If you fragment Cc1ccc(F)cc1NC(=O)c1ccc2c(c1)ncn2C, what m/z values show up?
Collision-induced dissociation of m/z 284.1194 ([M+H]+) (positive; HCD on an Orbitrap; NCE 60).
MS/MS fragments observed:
65.0384	2
92.0493	11	C6H6N+
104.0493	3	C7H6N+
109.0446	5	C7H6F+
124.0555	7	C7H7FN+
131.0602	27	C8H7N2+
132.0680	100	C8H8N2+
133.0759	11	C8H9N2+
149.0709	7
158.0712	3	C9H8N3+
159.0550	17	C9H7N2O+
159.0669	11
284.1202	2	C16H15FN3O+
